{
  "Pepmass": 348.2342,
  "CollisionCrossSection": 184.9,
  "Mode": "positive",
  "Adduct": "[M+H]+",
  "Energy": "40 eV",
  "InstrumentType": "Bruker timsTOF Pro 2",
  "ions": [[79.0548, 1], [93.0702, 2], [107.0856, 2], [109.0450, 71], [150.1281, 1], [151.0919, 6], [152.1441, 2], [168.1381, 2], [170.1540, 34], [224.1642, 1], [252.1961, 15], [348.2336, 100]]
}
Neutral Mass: 347.2261
Formula: C21H30FNO2
Rdbe: 7
Name: 4-(2-fluorophenyl)-1-{9-hydroxy-3-azaspiro[5.5]undecan-3-yl}-2-methylbutan-1-one
Smiles: CC(CCc1ccccc1F)C(=O)N1CCC2(CCC(O)CC2)CC1
